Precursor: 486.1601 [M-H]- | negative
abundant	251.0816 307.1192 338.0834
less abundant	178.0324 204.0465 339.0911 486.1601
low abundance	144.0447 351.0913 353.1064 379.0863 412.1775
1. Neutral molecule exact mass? 487.1678
2. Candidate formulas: C17H29Cl2F2N7O3 (-0.7 ppm), C26H25N5O3S (-0.9 ppm), C20H36Cl2FN3OS2 (+2.6 ppm), C13H30ClF3N7O5P (-2.6 ppm), C18H23F6N5O4 (+4.0 ppm); 151 CHNOPSFCl formulas within 5 ppm
3. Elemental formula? C26H25N5O3S
4. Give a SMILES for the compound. COc1ccccc1C(=O)Nc1ccc(-c2nnc(SCC(=O)Nc3ccc(C)cc3)n2C)cc1
5. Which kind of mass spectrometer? Orbitrap ID-X
6. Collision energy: NCE 30
